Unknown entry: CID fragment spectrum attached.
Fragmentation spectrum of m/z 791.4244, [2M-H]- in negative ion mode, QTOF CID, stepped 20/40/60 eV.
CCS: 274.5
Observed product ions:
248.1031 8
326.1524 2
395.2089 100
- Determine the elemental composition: C22H28N4O3
- Please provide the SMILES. Cc1cccc2c1CCN(C(=O)CCc1c(C)nc(N3CCOCC3)[nH]c1=O)C2
